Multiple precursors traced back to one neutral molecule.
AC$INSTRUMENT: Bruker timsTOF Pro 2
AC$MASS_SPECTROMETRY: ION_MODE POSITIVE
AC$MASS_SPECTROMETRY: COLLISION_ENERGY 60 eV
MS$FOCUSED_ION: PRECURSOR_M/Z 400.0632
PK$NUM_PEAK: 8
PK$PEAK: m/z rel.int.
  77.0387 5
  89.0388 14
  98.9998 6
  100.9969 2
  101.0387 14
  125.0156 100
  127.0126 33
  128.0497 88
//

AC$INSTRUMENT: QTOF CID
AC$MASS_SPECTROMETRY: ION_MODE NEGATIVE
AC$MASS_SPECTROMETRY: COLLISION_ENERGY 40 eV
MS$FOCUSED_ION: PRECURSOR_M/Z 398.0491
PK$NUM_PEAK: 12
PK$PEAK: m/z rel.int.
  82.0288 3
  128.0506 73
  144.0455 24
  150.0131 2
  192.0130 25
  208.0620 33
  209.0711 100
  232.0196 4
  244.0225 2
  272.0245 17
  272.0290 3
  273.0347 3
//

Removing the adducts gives 399.0559 from 400.0632 as [M+H]+; 399.0564 from 398.0491 as [M-H]-.
{"formula": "C18H14ClN5O2S", "fragments": "from the [M+H]+ precursor, 128.0497 C9H6N+, 125.0156 C7H6Cl+, 89.0388 C7H5+, 77.0387 C6H5+", "smiles": "O=S(=O)(Nc1ncn(Cc2ccc(Cl)cc2)n1)c1cccc2cccnc12"}
